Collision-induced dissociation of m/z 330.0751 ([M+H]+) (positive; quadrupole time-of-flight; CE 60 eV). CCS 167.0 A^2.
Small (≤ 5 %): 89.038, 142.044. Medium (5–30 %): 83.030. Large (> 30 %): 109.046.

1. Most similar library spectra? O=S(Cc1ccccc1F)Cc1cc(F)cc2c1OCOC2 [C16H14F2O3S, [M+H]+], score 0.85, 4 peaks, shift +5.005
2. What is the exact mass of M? 329.0668
3. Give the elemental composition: C13H16FN3O2S2
4. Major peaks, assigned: 109.046 C7H6F+
5. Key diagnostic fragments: 109.046 = fluorobenzyl
6. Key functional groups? sulfonamide; benzene ring; aryl fluoride
7. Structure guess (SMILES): CC(C)(C)c1nnc(NS(=O)(=O)Cc2cccc(F)c2)s1
